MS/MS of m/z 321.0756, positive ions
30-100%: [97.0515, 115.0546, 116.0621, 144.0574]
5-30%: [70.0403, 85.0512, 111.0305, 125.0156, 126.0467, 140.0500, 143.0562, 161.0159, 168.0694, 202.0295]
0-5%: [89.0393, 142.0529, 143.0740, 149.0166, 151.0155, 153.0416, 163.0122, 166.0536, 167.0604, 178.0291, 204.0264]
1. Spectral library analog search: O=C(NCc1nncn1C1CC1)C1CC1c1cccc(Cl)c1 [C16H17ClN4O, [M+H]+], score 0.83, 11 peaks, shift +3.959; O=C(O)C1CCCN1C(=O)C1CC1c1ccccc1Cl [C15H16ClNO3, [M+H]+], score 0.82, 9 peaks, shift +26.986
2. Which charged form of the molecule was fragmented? [M+H]+
3. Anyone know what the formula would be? C14H13ClN4O3
4. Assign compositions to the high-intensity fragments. 161.0159 C10H6Cl+, 143.0562 C4H7N4O2+, 126.0467 C10H6+, 116.0621 C9H8+, 115.0546 C9H7+, 97.0515 C3H5N4+, 85.0512 C2H5N4+, 70.0403 C2H4N3+
5. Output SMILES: O=C(O)Cn1cnc(NC(=O)C2CC2c2ccccc2Cl)n1
6. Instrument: Bruker timsTOF Pro 2
7. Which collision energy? 60 eV
8. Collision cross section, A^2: 176.5
